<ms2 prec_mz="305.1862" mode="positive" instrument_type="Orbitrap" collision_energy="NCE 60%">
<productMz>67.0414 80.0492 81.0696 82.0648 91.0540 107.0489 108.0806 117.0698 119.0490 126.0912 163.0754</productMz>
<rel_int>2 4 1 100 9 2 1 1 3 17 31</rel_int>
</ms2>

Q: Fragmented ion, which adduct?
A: [M+H]+
Q: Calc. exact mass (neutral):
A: 304.1787
Q: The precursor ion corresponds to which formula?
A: C17H25N2O3+
Q: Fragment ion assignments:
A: 163.0754 C10H11O2+; 126.0912 C7H12NO+; 91.0540 C7H7+; 82.0648 C5H8N+; 80.0492 C5H6N+
Q: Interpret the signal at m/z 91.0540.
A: C7H7+
Q: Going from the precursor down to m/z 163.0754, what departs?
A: C7H14N2O
Q: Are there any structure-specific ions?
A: 91.0540 = benzyl/tropylium
Q: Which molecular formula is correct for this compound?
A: C17H24N2O3
Q: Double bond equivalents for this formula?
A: 7
Q: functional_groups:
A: amide, secondary amine, benzene ring, pyrrolidine
Q: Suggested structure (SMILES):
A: O=C(CCC1CCNC1)NCCc1ccc2c(c1)OCCO2
